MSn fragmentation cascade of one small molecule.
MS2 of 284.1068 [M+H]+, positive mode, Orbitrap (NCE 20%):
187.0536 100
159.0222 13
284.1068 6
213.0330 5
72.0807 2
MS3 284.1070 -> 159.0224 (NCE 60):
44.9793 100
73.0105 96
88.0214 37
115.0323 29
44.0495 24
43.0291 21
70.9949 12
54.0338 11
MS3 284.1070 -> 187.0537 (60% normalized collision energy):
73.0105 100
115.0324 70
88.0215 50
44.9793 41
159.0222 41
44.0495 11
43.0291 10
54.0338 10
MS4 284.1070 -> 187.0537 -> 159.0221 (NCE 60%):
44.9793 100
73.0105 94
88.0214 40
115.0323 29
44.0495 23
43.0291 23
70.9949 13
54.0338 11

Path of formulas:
C12H18N3O3S+ -(C7H11NO)-> C5H7N2O2S+
C12H18N3O3S+ -(C5H7NO)-> C7H11N2O2S+ -(C2H4)-> C5H7N2O2S+
Formula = C12H17N3O3S
Smiles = CCOC(=O)c1sc(NC(=O)NCC2CC2)nc1C
